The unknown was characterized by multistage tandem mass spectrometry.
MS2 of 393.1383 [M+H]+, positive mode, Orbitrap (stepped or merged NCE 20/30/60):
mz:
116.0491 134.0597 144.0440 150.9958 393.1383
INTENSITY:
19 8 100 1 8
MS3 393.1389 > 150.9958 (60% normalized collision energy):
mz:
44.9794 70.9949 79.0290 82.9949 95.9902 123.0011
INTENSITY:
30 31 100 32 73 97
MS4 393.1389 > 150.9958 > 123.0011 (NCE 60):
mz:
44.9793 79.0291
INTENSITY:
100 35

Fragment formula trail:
C21H21N4O2S+ -(C15H18N2O)-> C6H3N2OS+ -(CO)-> C5H3N2S+
formula: C21H20N4O2S
smiles: O=C(c1cc2ccccn2c1)N1CCCC(Cc2nc(-c3ccsc3)no2)C1
